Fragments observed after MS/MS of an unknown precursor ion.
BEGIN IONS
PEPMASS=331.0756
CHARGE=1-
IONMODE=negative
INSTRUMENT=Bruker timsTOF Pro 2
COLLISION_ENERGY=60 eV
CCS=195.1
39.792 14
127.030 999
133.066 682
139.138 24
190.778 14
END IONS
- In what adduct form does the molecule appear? [M-H]-
- State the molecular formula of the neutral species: C16H16N2O4S
- Putative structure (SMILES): O=C(O)c1csc(CCNC(=O)C2CCOc3ccccc32)n1
